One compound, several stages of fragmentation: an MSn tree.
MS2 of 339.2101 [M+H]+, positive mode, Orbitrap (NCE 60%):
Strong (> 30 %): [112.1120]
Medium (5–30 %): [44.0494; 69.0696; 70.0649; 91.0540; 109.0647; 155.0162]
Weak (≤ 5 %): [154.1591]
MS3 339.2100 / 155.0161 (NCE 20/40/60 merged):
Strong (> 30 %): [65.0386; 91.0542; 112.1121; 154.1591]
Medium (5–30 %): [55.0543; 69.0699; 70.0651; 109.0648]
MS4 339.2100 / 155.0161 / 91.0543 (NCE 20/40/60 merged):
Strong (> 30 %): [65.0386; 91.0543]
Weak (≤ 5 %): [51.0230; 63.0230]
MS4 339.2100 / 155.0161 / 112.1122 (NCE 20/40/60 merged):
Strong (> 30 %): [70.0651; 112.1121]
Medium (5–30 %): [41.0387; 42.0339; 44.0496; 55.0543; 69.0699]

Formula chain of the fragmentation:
C18H31N2O2S+, minus C11H24N2 gives C7H7O2S+, minus O2S gives C7H7+
1. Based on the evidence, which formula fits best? C18H30N2O2S
2. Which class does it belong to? Benzene and substituted derivatives / Benzenesulfonamides
3. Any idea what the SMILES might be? C1CC(C)CCN1CCC(C)N(C)S(=O)(=O)c1cccc(C)c1
